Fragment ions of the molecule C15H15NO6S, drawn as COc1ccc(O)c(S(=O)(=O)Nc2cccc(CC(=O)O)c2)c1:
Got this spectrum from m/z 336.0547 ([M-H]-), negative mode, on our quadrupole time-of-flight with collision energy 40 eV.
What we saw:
mz | height | ion
277.0427 | 11 | C13H11NO4S-
187.0068 | 7 | C7H7O4S-
170.9756 | 5 | C6H3O4S-
138.0319 | 20 | 
123.0083 | 100 | 
122.0366 | 7 | C7H6O2-
108.0215 | 9 | C6H4O2-
107.0137 | 5 | C6H3O2-
95.0138 | 3 | 
79.0192 | 3 | C5H3O-
CCS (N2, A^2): 173.3
